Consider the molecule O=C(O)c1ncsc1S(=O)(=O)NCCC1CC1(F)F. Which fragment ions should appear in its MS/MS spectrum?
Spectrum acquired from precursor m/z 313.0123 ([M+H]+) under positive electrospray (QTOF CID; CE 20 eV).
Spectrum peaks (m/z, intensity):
LARGE: 193.938 / 295.003 [C9H9F2N2O3S2+] | MEDIUM: 85.045 [C5H6F+] / 105.052 [C5H7F2+] / 191.027 / 202.958 [C5H3N2O3S2+] / 211.951 / 254.989 [C9H7N2O3S2+] / 269.022 [C8H11F2N2O2S2+] / 313.012 [C9H11F2N2O4S2+] | SMALL: 77.020 [C3H3F2+] / 81.057 [C5H7N+] / 126.973 [C4HNO2S+] / 163.033 / 190.958 [C4H3N2O3S2+] / 211.035
CCS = 155.7
